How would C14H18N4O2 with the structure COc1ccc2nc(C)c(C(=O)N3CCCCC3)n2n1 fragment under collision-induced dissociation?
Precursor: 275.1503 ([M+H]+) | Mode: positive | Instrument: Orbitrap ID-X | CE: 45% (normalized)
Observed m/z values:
strong (>30%): 162.0663 [C8H8N3O+] 190.0613 [C9H8N3O2+] 275.1506 [C14H19N4O2+]
medium (5-30%): 69.0698 [C5H9+] 112.0757 [C6H10NO+] 127.0503
weak (<5%): 84.0808 [C5H10N+]
